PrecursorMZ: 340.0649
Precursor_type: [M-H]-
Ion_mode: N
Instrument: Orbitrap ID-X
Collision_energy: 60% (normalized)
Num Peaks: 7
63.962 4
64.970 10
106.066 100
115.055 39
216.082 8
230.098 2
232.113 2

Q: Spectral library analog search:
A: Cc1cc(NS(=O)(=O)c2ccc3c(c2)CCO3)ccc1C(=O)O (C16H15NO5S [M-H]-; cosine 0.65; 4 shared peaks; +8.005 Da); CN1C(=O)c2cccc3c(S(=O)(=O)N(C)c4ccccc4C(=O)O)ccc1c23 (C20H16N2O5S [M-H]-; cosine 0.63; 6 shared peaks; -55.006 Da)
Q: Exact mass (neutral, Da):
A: 341.0722
Q: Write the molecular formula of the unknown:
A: C18H15NO4S
Q: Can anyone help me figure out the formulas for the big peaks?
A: 106.066 C7H8N-; 64.970 HO2S-; 63.962 O2S-
Q: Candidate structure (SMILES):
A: CN(c1ccccc1C(=O)O)S(=O)(=O)c1cccc2ccccc12
